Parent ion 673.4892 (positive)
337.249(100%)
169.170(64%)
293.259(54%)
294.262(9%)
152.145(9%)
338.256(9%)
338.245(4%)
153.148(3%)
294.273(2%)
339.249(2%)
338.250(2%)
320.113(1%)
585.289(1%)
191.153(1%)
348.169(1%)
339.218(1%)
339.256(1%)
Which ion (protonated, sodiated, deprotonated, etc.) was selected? [2M+H]+. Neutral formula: C19H32N2O3. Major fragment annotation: 337.249 C19H33N2O3+, 293.259 C18H33N2O+, 169.170 C10H21N2+. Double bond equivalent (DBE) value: 5. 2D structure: C1CCCCCC1(C(=O)O)C(=O)NCC1CCN(CC2CC2)CC1. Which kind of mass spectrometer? Bruker timsTOF Pro 2. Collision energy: 20/40/60 eV combined. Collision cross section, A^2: 255.8.
